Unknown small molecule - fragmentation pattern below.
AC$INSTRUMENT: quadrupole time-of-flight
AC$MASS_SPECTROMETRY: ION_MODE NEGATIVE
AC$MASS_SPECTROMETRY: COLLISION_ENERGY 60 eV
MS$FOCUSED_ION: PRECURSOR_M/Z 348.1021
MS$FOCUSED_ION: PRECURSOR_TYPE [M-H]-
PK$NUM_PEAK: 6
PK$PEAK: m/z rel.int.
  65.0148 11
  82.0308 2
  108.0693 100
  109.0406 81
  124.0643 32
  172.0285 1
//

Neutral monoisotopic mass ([M-H]-): 348.1021 + 1.0073 = 349.1094 Da
88 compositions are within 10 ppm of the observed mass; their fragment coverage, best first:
C16H19N3O4S -0.7 ppm, 100%
C14H13F2N7O2 -1.4 ppm, 100%
C17H12FN7O +1.8 ppm, 100%
C9H13F6N7O +2.3 ppm, 100%
In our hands C16H19N3O4S and C14H13F2N7O2 covered the product ions equally; we went with C16H19N3O4S (-0.7 ppm, RDBE 9).
Main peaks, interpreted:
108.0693 C6H8N2-, loss of C10H10NO4S
65.0148 C3HN2-, loss of C13H17NO4S
Bond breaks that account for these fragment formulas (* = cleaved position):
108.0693 *c1c[nH]c(C(C)C)n1
65.0148 *c1c[nH]c(*)n1
This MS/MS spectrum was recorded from CC(C)c1nc(S(=O)(=O)N2CCCc3cc(C(=O)O)ccc32)c[nH]1, which has the formula C16H19N3O4S.
